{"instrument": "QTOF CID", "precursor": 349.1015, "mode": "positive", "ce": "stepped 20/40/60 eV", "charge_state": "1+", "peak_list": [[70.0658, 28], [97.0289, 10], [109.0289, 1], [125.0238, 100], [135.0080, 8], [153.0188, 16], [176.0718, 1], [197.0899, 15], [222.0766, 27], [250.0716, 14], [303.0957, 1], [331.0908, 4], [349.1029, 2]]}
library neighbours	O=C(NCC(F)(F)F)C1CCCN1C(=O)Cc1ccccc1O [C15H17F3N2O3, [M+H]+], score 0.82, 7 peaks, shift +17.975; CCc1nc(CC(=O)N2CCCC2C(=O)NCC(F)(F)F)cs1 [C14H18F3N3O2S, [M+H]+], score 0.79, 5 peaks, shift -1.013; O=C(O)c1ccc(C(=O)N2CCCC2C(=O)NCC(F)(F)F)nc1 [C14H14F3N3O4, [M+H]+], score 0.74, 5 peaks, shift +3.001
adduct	[M+H]+
neutral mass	348.0933
formula	C14H15F3N2O5
precursor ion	C14H16F3N2O5+
diagnostic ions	70.0658 = pyrrolinium (proline/pyrrolidine immonium)
smiles	O=C(O)Cc1occc1C(=O)N1CCCC1C(=O)NCC(F)(F)F
